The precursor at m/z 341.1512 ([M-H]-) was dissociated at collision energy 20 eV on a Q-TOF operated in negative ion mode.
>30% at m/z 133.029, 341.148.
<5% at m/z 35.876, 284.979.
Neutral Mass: 342.1580
Formula: C19H22N2O4
Precursor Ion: C19H21N2O4-
Fragments: 133.029 C8H5O2-
Rdbe: 10
Smiles: Cc1cc(C(=O)N2CCN(C(=O)Cc3ccccc3O)CC2)c(C)o1
